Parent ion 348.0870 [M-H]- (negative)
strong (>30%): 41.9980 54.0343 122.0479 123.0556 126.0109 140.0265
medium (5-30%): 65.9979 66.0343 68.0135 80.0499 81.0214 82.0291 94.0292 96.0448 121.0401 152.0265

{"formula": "C15H16ClN5O3", "groups": "carboxylic acid, amide, aniline nitrogen, benzene ring, piperazine, aryl chloride", "smiles": "O=C(O)Cn1cc(C(=O)N2CCN(c3cccc(Cl)c3)CC2)nn1", "instrument": "Orbitrap ID-X", "collision_energy": "NCE 60%"}
